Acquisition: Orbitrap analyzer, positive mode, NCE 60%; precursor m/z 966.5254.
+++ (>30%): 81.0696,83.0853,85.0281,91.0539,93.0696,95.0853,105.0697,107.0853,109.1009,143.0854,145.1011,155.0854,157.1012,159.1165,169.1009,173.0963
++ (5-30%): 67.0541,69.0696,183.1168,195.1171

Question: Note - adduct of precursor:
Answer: [M+NH4]+
Question: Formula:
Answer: C46H76O20
Question: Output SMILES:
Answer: CC(C)=C(C)CC(O)C(C)C1CCC2C3C4OC4C4(O)CC(OC5OC(CO)C(OC6OC(CO)C(OC7OC(CO)C(O)C(O)C7O)C(O)C6O)C(O)C5O)CC(O)C4(C)C3CCC12C
